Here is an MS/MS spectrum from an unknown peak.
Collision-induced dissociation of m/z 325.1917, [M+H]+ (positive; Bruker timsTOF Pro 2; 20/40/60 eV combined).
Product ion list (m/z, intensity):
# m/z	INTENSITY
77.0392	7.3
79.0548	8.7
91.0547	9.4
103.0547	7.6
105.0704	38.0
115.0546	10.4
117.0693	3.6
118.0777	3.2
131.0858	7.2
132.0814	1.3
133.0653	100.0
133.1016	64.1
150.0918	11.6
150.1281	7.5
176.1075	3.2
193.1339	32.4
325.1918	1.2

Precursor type [M+H]+; M(neutral) = 325.1917 - 1.0073 = 324.1844 Da.
Against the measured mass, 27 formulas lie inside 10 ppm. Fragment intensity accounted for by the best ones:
C17H25FN2O3 -1.5 ppm, 97%
C20H24N2O2 +2.0 ppm, 97%
C15H25ClN6 +4.6 ppm, 97%
C13H21FN8O +6.7 ppm, 97%
C17H28N2O2S -8.4 ppm, 97%
C20H24N2O2 and C15H25ClN6 explain the fragments about equally well. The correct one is C20H24N2O2 (+2.0 ppm, RDBE 10).
MS2 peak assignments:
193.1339 C11H17N2O+, loss of C9H8O
150.0918 C9H12NO+, loss of C11H13NO
133.1016 C10H13+, loss of C10H12N2O2
133.0653 C9H9O+, loss of C11H16N2O
115.0546 C9H7+, loss of C11H18N2O2
105.0704 C8H9+, loss of C12H16N2O2
103.0547 C8H7+, loss of C12H18N2O2
91.0547 C7H7+, loss of C13H18N2O2; benzyl/tropylium
79.0548 C6H7+, loss of C14H18N2O2
Pieces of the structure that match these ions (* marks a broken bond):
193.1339 *NC(=O)NCCc1cc(C)cc(C)c1
150.0918 *NC1c2ccccc2CC1O
133.1016 *CCc1cc(C)cc(C)c1
133.0653 *C1c2ccccc2CC1O
The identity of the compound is Cc1cc(C)cc(CCNC(=O)NC2c3ccccc3CC2O)c1, formula C20H24N2O2.
Stereochemistry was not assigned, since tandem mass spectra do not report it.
